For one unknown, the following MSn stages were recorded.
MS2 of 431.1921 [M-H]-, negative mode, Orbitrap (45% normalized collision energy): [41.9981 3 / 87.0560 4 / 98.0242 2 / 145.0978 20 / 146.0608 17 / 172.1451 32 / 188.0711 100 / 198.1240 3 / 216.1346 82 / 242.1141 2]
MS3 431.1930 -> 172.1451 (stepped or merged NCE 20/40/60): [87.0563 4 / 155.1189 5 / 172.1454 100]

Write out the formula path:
C21H27N4O6- -(C13H9NO5)-> C8H18N3O-
Formula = C21H28N4O6
Smiles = Cc1c(CC(=O)NCCCCC(NC(=O)C(C)N)C(=O)O)c(=O)oc2cc(N)ccc12
Name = D-Ala-Lys-AMCA
